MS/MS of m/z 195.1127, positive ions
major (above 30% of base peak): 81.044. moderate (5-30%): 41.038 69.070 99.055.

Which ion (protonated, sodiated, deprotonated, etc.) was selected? [M+H]+. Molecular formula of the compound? C10H14N2O2. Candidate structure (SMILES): O=C(O)Cc1ccn(C2CCCC2)n1. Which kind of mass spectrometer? Orbitrap ID-X. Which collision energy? NCE 60.
